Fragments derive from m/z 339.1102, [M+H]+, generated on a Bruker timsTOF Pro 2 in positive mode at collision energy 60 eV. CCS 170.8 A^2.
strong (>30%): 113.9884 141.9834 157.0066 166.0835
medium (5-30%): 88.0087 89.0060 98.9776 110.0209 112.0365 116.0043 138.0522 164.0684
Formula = C12H17F3N4O2S
Groups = methoxy, tertiary amine, urea, pyrrolidine, thiazole, trifluoromethyl
Smiles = COc1cnc(NC(=O)NCC2CCN(CC(F)(F)F)C2)s1
